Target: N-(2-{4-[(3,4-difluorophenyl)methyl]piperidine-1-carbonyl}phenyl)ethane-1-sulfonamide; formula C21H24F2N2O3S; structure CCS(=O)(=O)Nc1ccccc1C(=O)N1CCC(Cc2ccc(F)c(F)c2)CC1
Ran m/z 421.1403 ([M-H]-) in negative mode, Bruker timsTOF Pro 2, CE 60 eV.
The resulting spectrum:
92.050:83[C6H6N-] 113.021:135[C6H3F2-] 117.046:721[C7H5N2-] 127.037:290[C7H5F2-] 135.056:93[C7H7N2O-] 145.041:179[C8H5N2O-] 147.056:113[C8H7N2O-] 153.052:65[C9H7F2-] 159.058:85 179.068:690[C11H9F2-] 181.084:999[C11H11F2-] 327.131:166[C19H17F2N2O-]
Ion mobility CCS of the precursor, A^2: 195.4
